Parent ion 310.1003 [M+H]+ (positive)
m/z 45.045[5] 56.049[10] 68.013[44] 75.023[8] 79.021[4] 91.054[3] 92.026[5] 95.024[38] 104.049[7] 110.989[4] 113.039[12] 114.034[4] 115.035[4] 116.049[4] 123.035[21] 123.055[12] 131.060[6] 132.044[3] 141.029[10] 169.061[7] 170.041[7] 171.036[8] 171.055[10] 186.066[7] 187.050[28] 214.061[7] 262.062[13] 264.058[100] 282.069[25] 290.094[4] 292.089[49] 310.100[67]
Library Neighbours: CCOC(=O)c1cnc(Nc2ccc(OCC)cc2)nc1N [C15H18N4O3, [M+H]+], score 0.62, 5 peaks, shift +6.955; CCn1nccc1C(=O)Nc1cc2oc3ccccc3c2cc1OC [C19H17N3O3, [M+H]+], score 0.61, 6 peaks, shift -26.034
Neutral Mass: 309.0925
Candidate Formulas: C9H19N5O3S2 (+0.3 ppm), C16H17ClFNO2 (-0.5 ppm), C14H13F2N3O3 (+1.7 ppm); 22 CHNOPSFCl formulas within 5 ppm
Formula: C14H13F2N3O3
Smiles: CCOc1cc(C(=O)Nc2cccc(OC(F)F)c2)ncn1
Instrument: Orbitrap ID-X, MSn scans merged into one pseudo-MS2
Collision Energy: stepped or merged NCE 20/30/40/60
